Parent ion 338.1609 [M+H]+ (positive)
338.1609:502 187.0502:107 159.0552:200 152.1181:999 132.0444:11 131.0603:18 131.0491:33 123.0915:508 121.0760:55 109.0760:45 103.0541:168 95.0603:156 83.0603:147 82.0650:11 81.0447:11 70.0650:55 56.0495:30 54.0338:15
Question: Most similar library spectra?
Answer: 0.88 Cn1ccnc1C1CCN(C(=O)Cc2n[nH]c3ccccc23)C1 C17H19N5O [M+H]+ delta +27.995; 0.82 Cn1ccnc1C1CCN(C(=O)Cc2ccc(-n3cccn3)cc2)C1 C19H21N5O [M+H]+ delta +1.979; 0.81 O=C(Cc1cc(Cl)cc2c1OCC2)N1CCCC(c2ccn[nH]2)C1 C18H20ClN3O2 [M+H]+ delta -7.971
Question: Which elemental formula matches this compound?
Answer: C18H19N5O2
Question: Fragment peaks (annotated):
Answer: 159.0552 C9H7N2O+; 152.1181 C8H14N3+; 123.0915 C7H11N2+; 95.0603 C5H7N2+; 83.0603 C4H7N2+
Question: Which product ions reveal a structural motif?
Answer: 70.0650 = pyrrolinium (proline/pyrrolidine immonium)
Question: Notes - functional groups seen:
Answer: amide; benzene ring; pyrrolidine; imidazole
Question: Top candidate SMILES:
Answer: Cn1ccnc1C1CCN(C(=O)Cc2n[nH]c(=O)c3ccccc23)C1
Question: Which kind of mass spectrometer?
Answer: Orbitrap ID-X, MSn scans merged into one pseudo-MS2
Question: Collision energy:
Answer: stepped or merged NCE 15/20/40/60
